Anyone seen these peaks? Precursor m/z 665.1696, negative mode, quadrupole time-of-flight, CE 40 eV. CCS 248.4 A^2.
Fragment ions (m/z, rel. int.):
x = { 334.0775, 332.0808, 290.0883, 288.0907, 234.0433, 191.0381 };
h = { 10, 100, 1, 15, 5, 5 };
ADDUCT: [2M-H]-
FORMULA: C16H16ClN3O3
GROUPS: carboxylic acid; amide; benzene ring; pyrrolidine; pyrazole; aryl chloride
SMILES: Cc1nn(-c2ccc(Cl)cc2)cc1C(=O)N1CCC(C(=O)O)C1
